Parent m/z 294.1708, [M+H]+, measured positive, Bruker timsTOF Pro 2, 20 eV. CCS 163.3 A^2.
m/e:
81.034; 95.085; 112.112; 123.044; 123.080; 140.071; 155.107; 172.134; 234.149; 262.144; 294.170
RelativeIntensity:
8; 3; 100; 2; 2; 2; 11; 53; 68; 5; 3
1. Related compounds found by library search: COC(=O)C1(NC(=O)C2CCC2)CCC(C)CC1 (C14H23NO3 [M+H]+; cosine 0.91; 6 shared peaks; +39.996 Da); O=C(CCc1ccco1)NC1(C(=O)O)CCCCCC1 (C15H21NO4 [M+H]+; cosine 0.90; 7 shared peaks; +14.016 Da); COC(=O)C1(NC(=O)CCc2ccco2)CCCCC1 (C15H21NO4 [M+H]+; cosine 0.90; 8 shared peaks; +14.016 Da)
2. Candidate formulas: C9H23N7O2S (+0.4 ppm), C13H24FNO5 (-1.1 ppm), C16H23NO4 (+2.8 ppm), C11H24ClN5O2 (+5.7 ppm); 15 CHNOPSFCl formulas within 10 ppm
3. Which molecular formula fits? C16H23NO4
4. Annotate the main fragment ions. 234.149 C14H20NO2+, 172.134 C9H18NO2+, 112.112 C7H14N+
5. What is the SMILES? c1ccc(CCC(=O)NC2(C(=O)OC)CCCCCC2)o1
